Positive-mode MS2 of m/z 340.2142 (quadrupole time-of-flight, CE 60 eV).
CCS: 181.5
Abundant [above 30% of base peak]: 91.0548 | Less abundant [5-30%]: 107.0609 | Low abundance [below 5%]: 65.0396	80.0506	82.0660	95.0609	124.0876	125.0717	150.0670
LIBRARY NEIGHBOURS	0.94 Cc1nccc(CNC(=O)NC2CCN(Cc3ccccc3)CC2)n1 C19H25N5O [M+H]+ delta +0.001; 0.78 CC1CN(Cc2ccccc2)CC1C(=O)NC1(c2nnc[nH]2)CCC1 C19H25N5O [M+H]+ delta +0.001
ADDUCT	[M+H]+
FORMULA	C19H25N5O
SMILES	Cc1nccc(CNC(=O)NCC2CCN(Cc3ccccc3)C2)n1
